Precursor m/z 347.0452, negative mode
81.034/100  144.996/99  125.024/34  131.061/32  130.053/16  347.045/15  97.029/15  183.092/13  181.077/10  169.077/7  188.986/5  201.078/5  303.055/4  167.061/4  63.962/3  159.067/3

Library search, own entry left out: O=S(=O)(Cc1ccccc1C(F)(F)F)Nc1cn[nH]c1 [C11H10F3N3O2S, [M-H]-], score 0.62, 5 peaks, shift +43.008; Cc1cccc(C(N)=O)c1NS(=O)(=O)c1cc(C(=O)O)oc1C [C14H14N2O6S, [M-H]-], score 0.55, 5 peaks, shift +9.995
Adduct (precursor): [M-H]-
Best-fit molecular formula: C14H12N4O5S
Main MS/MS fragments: 188.986 C6H5O5S-, 144.996 C5H5O3S-, 125.024 C6H5O3-, 97.029 C5H5O2-, 81.034 C5H5O-
What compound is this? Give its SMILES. Cc1oc(C(=O)O)cc1S(=O)(=O)Nc1ccccc1-n1ccnn1
Which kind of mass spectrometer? Orbitrap ID-X
Energy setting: 30% (normalized)
